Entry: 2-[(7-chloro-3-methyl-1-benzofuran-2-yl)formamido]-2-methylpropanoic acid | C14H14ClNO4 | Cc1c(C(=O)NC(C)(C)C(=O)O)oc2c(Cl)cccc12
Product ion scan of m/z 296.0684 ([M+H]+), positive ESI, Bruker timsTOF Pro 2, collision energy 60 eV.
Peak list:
74.016 60
75.023 216
101.039 983
102.047 983
111.000 23
114.047 71
129.045 55
137.016 999
149.016 120
165.011 198
193.006 533
